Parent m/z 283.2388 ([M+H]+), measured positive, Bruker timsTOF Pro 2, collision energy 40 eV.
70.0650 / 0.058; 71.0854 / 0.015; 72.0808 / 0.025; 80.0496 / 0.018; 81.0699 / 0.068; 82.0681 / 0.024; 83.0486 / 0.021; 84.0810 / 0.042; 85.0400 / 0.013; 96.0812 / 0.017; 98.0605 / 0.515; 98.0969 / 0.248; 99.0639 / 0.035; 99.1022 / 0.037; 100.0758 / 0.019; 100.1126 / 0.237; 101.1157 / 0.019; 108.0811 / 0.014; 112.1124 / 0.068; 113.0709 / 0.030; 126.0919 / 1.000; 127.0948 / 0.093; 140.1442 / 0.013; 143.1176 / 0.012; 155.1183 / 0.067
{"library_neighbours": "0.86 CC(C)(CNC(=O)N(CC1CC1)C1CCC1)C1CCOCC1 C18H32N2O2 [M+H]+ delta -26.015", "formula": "C16H30N2O2", "precursor_ion": "C16H31N2O2+", "groups": "urea", "smiles": "C=C(C)CN(CC)C(=O)NCC1CCOC1C(C)(C)C"}
